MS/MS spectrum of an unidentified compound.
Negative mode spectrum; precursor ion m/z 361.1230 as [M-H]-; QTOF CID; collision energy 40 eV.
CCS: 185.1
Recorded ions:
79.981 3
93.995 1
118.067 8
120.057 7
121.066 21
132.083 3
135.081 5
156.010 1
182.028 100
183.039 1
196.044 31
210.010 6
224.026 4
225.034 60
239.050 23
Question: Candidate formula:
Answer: C18H22N2O4S
Question: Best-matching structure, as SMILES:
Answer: N(C(=O)Cc1ccc(C)c(OC)c1)C(C)c1cccc(S(N)(=O)=O)c1
